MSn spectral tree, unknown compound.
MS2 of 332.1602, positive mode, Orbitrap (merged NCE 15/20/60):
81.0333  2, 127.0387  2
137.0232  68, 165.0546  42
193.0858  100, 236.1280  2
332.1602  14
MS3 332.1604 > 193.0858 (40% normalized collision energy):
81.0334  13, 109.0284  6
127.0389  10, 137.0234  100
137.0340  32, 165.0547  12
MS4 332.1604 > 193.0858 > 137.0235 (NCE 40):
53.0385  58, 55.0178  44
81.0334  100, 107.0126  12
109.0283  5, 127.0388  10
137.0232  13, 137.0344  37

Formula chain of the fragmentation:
C17H22N3O4+ -(C6H9N3O)-> C11H13O3+ -(C4H8)-> C7H5O3+
ADDUCT: [M+H]+
FORMULA: C17H21N3O4
SMILES: c1(=O)cccnn1CCNC(=O)c1ccc(OCC)c(OCC)c1
